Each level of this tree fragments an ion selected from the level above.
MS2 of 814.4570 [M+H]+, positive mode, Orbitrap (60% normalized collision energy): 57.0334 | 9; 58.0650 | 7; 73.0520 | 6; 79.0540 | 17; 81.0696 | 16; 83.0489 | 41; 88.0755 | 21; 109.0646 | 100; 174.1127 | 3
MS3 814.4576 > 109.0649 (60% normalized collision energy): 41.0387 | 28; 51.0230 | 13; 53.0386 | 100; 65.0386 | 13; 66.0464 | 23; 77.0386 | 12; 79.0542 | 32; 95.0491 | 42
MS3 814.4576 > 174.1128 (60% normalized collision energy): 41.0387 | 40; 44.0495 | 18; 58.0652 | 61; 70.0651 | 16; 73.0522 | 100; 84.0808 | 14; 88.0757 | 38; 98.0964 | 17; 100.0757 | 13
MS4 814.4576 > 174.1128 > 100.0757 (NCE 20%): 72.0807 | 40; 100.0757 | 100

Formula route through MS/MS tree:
C41H68NO15+ -(C34H59NO14)-> C7H9O+
C41H68NO15+ -(C33H52O12)-> C8H16NO3+ -(C3H6O2)-> C5H10NO+
Q: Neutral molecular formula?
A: C41H67NO15
Q: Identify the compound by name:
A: Midecamycin
Q: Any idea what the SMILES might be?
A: CCC(=O)OC1CC(=O)OC(C)CC=CC=CC(O)C(C)CC(CC=O)C(OC2OC(C)C(OC3CC(C)(O)C(OC(=O)CC)C(C)O3)C(N(C)C)C2O)C1OC
Q: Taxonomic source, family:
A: Streptomycetaceae
